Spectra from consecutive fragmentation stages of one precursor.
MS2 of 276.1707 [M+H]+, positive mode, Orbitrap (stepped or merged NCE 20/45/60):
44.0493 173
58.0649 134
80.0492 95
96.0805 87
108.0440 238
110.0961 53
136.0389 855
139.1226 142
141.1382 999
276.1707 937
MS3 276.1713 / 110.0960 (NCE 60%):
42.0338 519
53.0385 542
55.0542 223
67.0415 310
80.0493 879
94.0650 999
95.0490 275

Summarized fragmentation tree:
C15H22N3O2+, minus C8H10N2O2 gives C7H12N+
Q: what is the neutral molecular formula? C15H21N3O2
What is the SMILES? CN1CC2CN(C(=O)Cc3cncc(O)c3)CC2(C)C1
Name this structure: rac-1-[(3aR,6aS)-3a,5-dimethyl-octahydropyrrolo[3,4-c]pyrrol-2-yl]-2-(5-hydroxypyridin-3-yl)ethan-1-one
